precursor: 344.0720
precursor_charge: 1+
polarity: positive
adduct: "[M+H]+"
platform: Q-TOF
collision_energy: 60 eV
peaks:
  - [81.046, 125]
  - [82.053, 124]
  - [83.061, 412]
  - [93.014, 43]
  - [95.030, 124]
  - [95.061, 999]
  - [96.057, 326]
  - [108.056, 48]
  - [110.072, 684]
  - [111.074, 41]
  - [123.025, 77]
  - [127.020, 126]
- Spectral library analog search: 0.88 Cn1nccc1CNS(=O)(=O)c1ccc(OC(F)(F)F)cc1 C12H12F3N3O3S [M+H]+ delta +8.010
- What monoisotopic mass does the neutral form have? 343.0638
- Which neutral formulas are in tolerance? C15H16Cl2FN3O (-2.1 ppm), C13H14FN3O5S (+2.6 ppm), C14H7F2N7O2 (+5.2 ppm), C13H21Cl2FNO2P (-6.9 ppm), C9H16F2N5O3PS (-9.4 ppm); 100 CHNOPSFCl formulas within 10 ppm
- What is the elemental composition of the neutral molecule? C13H14FN3O5S
- Which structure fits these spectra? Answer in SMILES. Cn1nccc1CNS(=O)(=O)c1ccc(OCC(=O)O)c(F)c1
